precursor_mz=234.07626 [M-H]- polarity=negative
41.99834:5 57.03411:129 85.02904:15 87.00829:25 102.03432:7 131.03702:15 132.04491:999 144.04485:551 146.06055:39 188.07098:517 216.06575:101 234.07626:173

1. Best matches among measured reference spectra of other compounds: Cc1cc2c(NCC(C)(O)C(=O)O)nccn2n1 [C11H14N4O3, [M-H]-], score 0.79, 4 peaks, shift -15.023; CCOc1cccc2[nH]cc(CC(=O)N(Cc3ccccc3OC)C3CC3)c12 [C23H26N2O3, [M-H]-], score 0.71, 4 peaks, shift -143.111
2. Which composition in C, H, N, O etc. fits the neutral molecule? C12H13NO4
3. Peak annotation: 188.07098 C11H10NO2-, 144.04485 C9H6NO-, 132.04491 C8H6NO-
4. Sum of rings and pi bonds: 7
5. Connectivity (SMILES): CC(O)(CN1Cc2ccccc2C1=O)C(=O)O
6. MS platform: Orbitrap ID-X
7. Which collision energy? NCE 30%
